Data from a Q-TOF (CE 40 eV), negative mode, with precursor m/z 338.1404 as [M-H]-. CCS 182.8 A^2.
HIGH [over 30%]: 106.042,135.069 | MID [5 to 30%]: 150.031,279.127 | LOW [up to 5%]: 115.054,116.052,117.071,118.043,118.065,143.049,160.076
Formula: C20H21NO4
Groups: carboxylic acid, amide, methoxy, benzene ring
Smiles: O=C(NCCc1ccc(C(=O)O)cc1OC)C1CCc2ccccc21
